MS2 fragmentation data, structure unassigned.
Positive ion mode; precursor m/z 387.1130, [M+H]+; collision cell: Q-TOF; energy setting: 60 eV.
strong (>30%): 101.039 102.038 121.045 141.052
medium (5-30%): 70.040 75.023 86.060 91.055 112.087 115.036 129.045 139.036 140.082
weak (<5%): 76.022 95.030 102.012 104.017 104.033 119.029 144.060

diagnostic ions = 91.055 = benzyl/tropylium
formula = C16H20F2N4OS2
smiles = CN(C(=O)CSc1nnc(NCCC)s1)C(C)c1ccc(F)c(F)c1
